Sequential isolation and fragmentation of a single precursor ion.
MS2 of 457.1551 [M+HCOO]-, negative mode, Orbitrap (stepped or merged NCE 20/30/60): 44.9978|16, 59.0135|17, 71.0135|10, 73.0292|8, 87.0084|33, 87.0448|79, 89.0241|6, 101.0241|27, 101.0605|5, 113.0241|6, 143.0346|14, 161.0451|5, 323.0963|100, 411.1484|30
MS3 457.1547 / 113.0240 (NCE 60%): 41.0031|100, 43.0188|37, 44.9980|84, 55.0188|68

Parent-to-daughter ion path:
C17H29O14-, minus C12H24O11 gives C5H5O3-
Question: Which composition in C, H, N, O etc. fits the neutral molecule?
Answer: C16H28O12
Question: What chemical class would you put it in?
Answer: Carbohydrates and carbohydrate conjugates
Question: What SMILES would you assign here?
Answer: CC(C)C(=O)OCC1OC(OC2OC(CO)C(O)C(O)C2O)C(O)C(O)C1O
